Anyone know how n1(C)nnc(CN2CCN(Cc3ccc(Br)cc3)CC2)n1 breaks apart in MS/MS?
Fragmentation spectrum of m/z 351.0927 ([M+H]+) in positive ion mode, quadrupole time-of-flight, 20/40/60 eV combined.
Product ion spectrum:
mass  relative abundance %  ion
70.066  2  C4H8N+
84.069  4  C4H8N2+
89.039  5  C7H5+
90.047  9  C7H6+
168.965  100  C7H6Br+
181.120  3  C7H13N6+
224.008  4  C10H11BrN+
267.050  52  C12H16BrN2+
351.093  49  C14H20BrN6+
